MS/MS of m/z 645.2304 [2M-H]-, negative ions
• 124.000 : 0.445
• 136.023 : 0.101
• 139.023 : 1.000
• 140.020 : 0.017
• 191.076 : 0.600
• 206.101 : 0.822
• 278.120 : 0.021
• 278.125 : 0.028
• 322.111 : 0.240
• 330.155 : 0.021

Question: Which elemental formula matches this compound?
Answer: C16H21NO4S
Question: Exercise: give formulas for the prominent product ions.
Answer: 322.111 C16H20NO4S-, 206.101 C12H16NS-, 139.023 C7H7OS-
Question: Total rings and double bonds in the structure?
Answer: 7
Question: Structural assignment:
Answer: c1cc(OC(C)C(=O)N2CCCC(C(=O)O)C2)ccc1SC
Question: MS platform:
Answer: Bruker timsTOF Pro 2
Question: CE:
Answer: 60 eV
Question: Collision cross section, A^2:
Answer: 241.9
